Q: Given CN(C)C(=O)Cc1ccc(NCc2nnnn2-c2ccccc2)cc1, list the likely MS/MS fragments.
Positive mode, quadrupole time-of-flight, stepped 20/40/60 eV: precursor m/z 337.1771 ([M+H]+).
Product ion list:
#m/z (Th),Int.,assignment
191.119,1.000,C11H15N2O+
146.061,0.289,C9H8NO+
119.074,0.163,C8H9N+
118.066,0.131,C8H8N+
91.055,0.056,C7H7+
131.061,0.038,C8H7N2+
90.047,0.036,C7H6+
119.061,0.027,
89.039,0.026,C7H5+
CCS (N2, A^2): 183.1
